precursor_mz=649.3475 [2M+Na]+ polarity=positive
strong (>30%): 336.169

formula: C18H23N3O2
instrument: Bruker timsTOF Pro 2
collision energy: 60 eV
ccs: 248.0
